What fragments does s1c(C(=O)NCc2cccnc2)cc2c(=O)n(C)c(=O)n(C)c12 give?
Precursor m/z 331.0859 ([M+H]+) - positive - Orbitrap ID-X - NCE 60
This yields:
big peaks, 30-100%:
165.996 [C7H4NO2S+], 223.017 [C9H7N2O3S+], 138.001, 92.049 [C6H6N+]
mid-size peaks, 5-30%:
184.006, 93.057 [C6H7N+], 259.041, 135.055 [C7H7N2O+], 110.006, 107.060 [C6H7N2+], 65.039
small peaks, 0-5%:
274.064, 256.054, 110.060, 66.034, 125.015, 80.049 [C5H6N+], 178.037
